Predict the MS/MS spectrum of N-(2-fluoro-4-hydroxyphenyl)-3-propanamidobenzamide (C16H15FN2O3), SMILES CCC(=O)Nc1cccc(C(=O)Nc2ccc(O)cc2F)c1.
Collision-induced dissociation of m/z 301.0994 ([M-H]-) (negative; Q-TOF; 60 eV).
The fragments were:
strong (>30%): 78.035 [C5H4N-] 90.035 [C6H4N-] 105.022 [C6H3NO-] 126.037 [C6H5FNO-]
medium (5-30%): 92.052 106.030 [C6H4NO-] 118.030 [C7H4NO-] 125.029 [C6H4FNO-] 125.035 147.070
weak (<5%): 96.046 118.033
Ion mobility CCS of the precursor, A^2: 177.7
